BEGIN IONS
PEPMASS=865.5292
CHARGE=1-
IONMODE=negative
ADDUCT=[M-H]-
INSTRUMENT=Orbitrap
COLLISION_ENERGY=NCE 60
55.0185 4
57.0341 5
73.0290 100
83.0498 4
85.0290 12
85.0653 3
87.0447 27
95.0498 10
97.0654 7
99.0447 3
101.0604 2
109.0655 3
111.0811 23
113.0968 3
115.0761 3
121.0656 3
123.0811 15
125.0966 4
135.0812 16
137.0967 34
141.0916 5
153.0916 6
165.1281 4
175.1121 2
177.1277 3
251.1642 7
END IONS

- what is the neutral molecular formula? C47H78O14
- Report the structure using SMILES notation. COC1CCC(OC2CC(C3(C)CCC4(CC(O)C(C)C(C(C)C=C(C)C(=O)C(C)CC(C)C(=O)O)O4)O3)OC3(OC(C4OC(O)(CO)C(C)CC4C)CC3C)C2C)OC1C
- Which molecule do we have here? Dianemycin
- Predominant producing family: Streptomycetaceae
